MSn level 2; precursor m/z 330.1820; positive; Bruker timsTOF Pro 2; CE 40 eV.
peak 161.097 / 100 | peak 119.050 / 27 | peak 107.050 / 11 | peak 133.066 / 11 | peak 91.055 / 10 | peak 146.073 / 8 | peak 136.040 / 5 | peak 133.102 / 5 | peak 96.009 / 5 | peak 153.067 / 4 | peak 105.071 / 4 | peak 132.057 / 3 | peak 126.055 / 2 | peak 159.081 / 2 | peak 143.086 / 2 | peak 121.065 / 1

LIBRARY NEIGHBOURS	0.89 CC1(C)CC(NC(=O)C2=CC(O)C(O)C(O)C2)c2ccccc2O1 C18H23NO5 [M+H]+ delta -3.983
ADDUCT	[M+H]+
NEUTRAL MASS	329.1739
FORMULA	C18H23N3O3
RDBE	9
SMILES	CC1(C)CC(NC(=O)c2conc2C(C)(C)N)c2ccccc2O1
